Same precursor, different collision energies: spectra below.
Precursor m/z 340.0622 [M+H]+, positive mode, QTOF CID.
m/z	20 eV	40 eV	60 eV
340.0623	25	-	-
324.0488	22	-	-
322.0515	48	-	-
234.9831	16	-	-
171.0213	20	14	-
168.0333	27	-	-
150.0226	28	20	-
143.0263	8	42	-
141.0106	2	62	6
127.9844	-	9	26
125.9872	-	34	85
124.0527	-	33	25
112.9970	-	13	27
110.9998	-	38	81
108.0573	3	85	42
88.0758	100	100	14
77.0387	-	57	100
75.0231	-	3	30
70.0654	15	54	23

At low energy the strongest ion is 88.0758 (C4H10NO+), but at high energy 77.0387 (C6H5+) outgrows it.
Q: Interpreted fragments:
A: 322.0515 C12H17ClNO5S+; 234.9831 C8H8ClO4S+; 171.0213 C8H8ClO2+; 168.0333 C4H10NO4S+; 150.0226 C4H8NO3S+; 143.0263 C7H8ClO+; 141.0106 C7H6ClO+; 110.9998 C6H4Cl+
Q: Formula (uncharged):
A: C12H18ClNO6S
Q: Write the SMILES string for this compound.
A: Clc1cc(OC)c(S(=O)(=O)N(CCO)CCO)cc1OC
